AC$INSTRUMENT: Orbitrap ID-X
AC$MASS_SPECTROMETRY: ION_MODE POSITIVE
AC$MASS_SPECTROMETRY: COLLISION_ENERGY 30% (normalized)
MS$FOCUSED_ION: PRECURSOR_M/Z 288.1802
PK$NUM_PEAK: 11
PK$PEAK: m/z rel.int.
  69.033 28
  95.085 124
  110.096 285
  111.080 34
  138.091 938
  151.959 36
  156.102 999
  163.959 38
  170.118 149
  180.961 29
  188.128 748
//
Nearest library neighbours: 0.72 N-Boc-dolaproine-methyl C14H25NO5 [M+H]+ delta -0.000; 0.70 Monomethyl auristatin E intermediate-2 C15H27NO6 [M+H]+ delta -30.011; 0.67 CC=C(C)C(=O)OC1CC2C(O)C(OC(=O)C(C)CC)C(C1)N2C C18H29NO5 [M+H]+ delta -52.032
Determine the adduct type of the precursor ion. [M+H]+
Monoisotopic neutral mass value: 287.1733
Neutral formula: C14H25NO5
Elucidated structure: COC(C(C)C(=O)O)C1CCCN1C(=O)OC(C)(C)C
